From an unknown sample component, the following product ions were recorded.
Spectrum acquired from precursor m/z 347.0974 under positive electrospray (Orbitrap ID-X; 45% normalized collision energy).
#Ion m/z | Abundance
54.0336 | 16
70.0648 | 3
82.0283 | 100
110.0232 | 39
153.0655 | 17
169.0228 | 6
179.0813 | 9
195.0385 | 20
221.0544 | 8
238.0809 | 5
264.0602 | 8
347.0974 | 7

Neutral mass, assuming [M+H]+: 347.0974 - 1.0073 = 346.0901 Da.
49 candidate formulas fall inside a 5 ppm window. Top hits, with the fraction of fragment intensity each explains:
C16H15FN4O2S +0.4 ppm, 100%
C10H15ClN8O4 -1.0 ppm, 100%
C17H19N2O2PS -1.0 ppm, 100%
C11H10N10O4 +4.3 ppm, 100%
The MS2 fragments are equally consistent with C16H15FN4O2S and with C11H10N10O4; C16H15FN4O2S is the formula (+0.4 ppm, RDBE 11).
Major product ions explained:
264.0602 C12H11FN3OS+, loss of C4H5NO
195.0385 C9H8FN2S+, loss of C7H8N2O2
179.0813 C9H11N2O2+, loss of C7H5FN2S
153.0655 C7H9N2O2+, loss of C9H7FN2S
110.0232 C5H4NO2+, loss of C11H12FN3S
82.0283 C4H4NO+, loss of C12H12FN3OS
54.0336 C3H4N+, loss of C13H12FN3O2S
For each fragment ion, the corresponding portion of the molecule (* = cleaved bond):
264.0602 *C(=O)N1CCN(c2nc3ccc(F)cc3s2)CC1
179.0813 *CCN(CC*)C(=O)c1cc(C)on1
110.0232 *C(=O)c1cc(C)on1
82.0283 *c1cc(C)on1
Result: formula C16H15FN4O2S, SMILES Cc1cc(C(=O)N2CCN(c3nc4ccc(F)cc4s3)CC2)no1
Isomers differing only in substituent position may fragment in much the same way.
